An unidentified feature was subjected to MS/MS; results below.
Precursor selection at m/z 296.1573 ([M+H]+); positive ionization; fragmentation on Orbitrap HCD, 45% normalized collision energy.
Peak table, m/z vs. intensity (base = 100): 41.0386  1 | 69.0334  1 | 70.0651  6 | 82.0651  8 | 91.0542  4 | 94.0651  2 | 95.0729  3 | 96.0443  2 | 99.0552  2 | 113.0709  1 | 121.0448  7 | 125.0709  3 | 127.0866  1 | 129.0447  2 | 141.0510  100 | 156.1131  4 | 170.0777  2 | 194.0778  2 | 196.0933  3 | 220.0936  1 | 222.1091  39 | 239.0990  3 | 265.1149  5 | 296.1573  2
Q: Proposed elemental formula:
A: C15H19F2N3O
Q: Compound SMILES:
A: CN1C(=O)NC2CN(CCc3ccc(F)c(F)c3)CCC21
